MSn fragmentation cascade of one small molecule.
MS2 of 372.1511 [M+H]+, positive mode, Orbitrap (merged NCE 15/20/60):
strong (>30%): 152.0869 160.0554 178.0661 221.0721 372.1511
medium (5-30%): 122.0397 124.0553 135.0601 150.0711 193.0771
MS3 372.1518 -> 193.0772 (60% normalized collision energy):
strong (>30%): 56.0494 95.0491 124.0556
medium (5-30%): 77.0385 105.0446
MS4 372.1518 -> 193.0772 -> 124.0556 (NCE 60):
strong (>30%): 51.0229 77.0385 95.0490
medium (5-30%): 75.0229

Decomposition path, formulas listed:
C20H20F2N3O2+ -(C10H10FNO)-> C10H10FN2O+ -(C3H3NO)-> C7H7FN+
1. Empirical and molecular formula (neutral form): C20H19F2N3O2
2. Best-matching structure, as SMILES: O=C(NC1CCN(c2ccccc2F)C1=O)N1CCc2cc(F)ccc2C1
